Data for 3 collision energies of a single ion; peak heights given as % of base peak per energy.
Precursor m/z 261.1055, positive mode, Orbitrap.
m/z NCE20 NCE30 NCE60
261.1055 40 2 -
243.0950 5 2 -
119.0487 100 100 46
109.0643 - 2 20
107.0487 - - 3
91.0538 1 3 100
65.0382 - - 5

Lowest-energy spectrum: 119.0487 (C8H7O+) on top. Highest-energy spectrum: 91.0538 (C7H7+) on top.
Q: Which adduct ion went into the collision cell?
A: [M+H]+
Q: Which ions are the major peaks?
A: 119.0487 C8H7O+; 91.0538 C7H7+
Q: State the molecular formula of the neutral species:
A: C14H16N2OS
Q: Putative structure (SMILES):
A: Cc1ccccc1C(=O)Nc1ncc(C(C)C)s1
